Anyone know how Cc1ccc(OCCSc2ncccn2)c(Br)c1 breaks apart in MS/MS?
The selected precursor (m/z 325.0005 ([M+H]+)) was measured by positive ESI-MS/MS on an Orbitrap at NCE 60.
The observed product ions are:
mz = [44.9792, 53.0384, 54.0336, 70.9947, 71.9899, 80.0491, 81.0444, 81.0570, 95.0600, 96.0440, 97.0393, 98.0056, 112.0213, 113.0164, 116.0162, 139.0322];
i = [46, 43, 50, 30, 110, 974, 76, 153, 27, 48, 91, 314, 71, 132, 42, 999];
ion = ["CHS+", "", "", "", "", "", "C4H5N2+", "", "", "", "", "", "", "C4H5N2S+", "", "C6H7N2S+"]
